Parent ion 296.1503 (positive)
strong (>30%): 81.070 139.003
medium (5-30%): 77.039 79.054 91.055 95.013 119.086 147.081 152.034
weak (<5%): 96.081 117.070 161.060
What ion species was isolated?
[M+H]+
Elemental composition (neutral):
C15H21NO5
Fragment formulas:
161.060 C10H9O2+, 152.034 C7H6NO3+, 139.003 C6H3O4+, 95.013 C5H3O2+, 91.055 C7H7+, 81.070 C6H9+, 79.054 C6H7+, 77.039 C6H5+
SMILES:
c1(C(=O)O)ccc(C(=O)N(C)C2CC(OCC)C2(C)C)o1
Which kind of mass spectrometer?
Bruker timsTOF Pro 2
Energy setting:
40 eV
